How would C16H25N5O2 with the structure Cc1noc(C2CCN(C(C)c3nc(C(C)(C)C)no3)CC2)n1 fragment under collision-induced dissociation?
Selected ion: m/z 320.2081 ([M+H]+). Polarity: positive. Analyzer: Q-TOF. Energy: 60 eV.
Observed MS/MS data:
# >30%
138.0921 [C8H12NO+], 110.0969 [C7H12N+], 83.0244 [C3H3N2O+], 82.0655 [C5H8N+], 81.0705 [C6H9+]
# 5-30%
194.1294 [C10H16N3O+], 120.0811, 109.0892 [C7H11N+], 108.0811 [C7H10N+], 94.0651, 83.0609 [C4H7N2+], 79.0547 [C6H7+]
Collision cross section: 178.6
